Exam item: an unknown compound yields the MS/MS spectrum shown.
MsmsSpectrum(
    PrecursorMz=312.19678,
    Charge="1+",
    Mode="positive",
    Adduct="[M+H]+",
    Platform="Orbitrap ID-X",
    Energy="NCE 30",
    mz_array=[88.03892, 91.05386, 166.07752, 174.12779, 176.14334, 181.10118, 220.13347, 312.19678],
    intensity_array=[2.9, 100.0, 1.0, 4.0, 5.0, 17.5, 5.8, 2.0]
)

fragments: 220.13347 C13H18NO2+, 181.10118 C14H13+, 176.14334 C12H18N+, 174.12779 C12H16N+, 91.05386 C7H7+
neutral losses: C7H8 (toluene) to 220.13347
formula: C20H25NO2
rdbe: 9
groups: carboxylic acid, tertiary amine, benzene ring
smiles: CC(C)CC(C(=O)O)N(Cc1ccccc1)Cc1ccccc1
name: N,N-dibenzylleucine
